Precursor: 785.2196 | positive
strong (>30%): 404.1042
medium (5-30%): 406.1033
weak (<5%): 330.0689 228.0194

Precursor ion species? [2M+Na]+
Candidate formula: C20H19N3O3S
Major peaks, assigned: 404.1042 C20H19N3NaO3S+
Index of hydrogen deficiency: 13
Which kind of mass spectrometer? Bruker timsTOF Pro 2
Collision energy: 60 eV
Collision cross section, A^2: 284.4
